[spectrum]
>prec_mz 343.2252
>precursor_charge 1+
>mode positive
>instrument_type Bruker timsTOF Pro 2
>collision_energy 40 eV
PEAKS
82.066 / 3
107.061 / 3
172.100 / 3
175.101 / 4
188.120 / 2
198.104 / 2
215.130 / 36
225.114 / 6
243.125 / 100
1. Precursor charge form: [M+H]+
2. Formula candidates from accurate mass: C15H27FN6O2 (-0.1 ppm), C18H26N6O (+3.3 ppm), C12H28F2N6O3 (-3.4 ppm), C14H31FN2O6 (+3.8 ppm), C12H31ClN6O3 (+9.7 ppm); 25 CHNOPSFCl formulas within 10 ppm
3. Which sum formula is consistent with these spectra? C18H26N6O
4. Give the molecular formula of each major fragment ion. 243.125 C13H15N4O+; 225.114 C13H13N4+; 215.130 C12H15N4+; 175.101 C9H11N4+; 107.061 C6H7N2+
5. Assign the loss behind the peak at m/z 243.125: C5H12N2
6. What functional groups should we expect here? amide; secondary amine; pyrazole; pyrimidine
7. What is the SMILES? c1c(C(=O)N2CCCNCC2)c(C(C)C)nn1-c1nc(C)cc(C)n1
